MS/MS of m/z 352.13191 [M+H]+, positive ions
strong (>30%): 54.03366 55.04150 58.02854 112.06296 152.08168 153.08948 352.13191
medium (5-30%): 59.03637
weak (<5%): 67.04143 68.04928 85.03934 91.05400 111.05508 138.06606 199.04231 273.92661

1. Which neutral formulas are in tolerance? C16H21N3O4S (-1.8 ppm), C20H13N7 (+4.0 ppm), C11H24F3N3O2S2 (-4.5 ppm); 39 CHNOPSFCl formulas within 5 ppm
2. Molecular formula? C16H21N3O4S
3. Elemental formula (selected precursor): C16H22N3O4S+
4. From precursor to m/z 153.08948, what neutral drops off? C9H11O3S
5. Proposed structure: CCOc1ccc(S(=O)(=O)N2CCOc3c2c(C)nn3C)cc1C
6. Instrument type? Orbitrap ID-X
7. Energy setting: NCE 20/30/60 merged
